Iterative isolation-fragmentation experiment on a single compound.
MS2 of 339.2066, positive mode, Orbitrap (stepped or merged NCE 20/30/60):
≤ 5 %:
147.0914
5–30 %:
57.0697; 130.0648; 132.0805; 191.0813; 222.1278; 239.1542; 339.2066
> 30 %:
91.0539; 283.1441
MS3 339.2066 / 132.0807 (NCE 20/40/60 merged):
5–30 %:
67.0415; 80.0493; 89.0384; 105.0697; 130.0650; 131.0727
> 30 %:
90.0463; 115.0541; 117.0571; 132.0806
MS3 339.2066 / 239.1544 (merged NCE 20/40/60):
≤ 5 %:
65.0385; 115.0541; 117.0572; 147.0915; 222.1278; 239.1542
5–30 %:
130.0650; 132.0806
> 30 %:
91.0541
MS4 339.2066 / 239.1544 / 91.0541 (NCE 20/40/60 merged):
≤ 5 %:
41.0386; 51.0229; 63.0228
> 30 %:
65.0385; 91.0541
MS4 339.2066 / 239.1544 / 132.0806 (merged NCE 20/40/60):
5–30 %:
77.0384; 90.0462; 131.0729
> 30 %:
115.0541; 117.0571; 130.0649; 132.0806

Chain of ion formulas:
C21H27N2O2+, minus C12H17NO2 gives C9H10N+
C21H27N2O2+, minus C5H8O2 gives C16H19N2+, minus C9H12N2 gives C7H7+
C21H27N2O2+, minus C5H8O2 gives C16H19N2+, minus C7H9N gives C9H10N+
1. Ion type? [M+H]+
2. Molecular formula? C21H26N2O2
3. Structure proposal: CC(C)(C)OC(=O)NCc1cccc2c1CN(Cc1ccccc1)C2
